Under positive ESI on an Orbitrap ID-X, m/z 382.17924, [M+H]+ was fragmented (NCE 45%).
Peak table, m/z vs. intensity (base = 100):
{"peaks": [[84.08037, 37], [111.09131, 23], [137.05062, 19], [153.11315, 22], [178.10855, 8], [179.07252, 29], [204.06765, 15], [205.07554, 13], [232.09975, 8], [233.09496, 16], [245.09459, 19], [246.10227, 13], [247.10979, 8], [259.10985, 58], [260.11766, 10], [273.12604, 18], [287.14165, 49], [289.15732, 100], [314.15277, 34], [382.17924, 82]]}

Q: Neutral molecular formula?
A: C19H20FN7O
Q: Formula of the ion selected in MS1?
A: C19H21FN7O+
Q: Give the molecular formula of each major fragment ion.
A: 314.15277 C15H17FN7+; 289.15732 C14H18FN6+; 287.14165 C14H16FN6+; 259.10985 C12H12FN6+; 84.08037 C5H10N+
Q: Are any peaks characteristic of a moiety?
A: 84.08037 = tetrahydropyridinium (piperidine type)
Q: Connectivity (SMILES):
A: Fc1ccc(Nc2nc(NN=Cc3ccco3)nc(N3CCCCC3)n2)cc1
